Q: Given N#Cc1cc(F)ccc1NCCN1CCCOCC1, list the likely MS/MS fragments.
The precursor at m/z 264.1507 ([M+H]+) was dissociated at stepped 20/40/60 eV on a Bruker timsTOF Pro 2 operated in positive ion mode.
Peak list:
{"mass": [84.0812,86.0970,95.0298,100.0762,102.0918,109.0453,122.0404,128.1075,136.0548,146.0406,163.0670,264.1510], "y": [62,95,49,208,37,36,30,999,39,59,170,425], "annotation": ["C5H10N+","C5H12N+","C6H4F+","C5H10NO+","C5H12NO+","C7H6F+","C7H5FN+","C7H14NO+","C8H7FN+","C9H5FN+","C9H8FN2+","C14H19FN3O+"]}
Ion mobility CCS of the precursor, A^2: 157.0
